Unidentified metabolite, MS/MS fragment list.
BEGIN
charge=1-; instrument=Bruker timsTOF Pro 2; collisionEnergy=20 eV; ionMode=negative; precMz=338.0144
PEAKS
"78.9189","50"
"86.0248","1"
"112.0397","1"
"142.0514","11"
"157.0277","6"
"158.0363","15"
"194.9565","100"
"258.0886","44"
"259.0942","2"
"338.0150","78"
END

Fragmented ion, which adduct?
[M-H]-
Deduce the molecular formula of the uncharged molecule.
C13H14BrN3O3
What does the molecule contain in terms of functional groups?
amide, alcohol, pyridine, pyrazole, aryl bromide
Deduced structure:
O=C(NC1CCOCC1O)c1cnn2cccc(Br)c12
Substance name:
rac-4-bromo-N-[(3R,4S)-3-hydroxyoxan-4-yl]pyrazolo[1,5-a]pyridine-3-carboxamide
